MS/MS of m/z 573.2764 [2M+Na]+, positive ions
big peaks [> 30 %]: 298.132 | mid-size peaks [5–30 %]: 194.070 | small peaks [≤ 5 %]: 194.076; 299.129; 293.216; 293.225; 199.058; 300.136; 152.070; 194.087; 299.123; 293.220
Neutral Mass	275.1434
Formula	C15H18FN3O
Fragments	298.132 C15H18FN3NaO+
Rdbe	8
Groups	amide; benzene ring; imidazole; aryl fluoride
Smiles	CN(C(=O)c1ccc2[nH]cnc2c1F)C1(C)CCCC1
Instrument	Bruker timsTOF Pro 2
Collision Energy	40 eV
Ccs	238.2
